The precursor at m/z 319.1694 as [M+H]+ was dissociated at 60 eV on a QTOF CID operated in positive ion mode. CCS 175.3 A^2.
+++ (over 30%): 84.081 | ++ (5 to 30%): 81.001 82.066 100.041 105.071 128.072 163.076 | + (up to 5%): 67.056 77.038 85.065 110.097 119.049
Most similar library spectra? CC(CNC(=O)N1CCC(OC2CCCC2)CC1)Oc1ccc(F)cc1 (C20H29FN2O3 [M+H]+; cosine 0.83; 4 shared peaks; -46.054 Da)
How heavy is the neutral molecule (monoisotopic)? 318.1613
What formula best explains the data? C14H26N2O4S
Assign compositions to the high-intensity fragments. 128.072 C6H10NO2+; 85.065 C5H9O+; 84.081 C5H10N+; 82.066 C5H8N+; 81.001 CH5O2S+; 67.056 C5H7+
Which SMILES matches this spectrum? N(CC1(CS(C)(=O)=O)CC1)C(=O)N1CCC(OCC)CC1
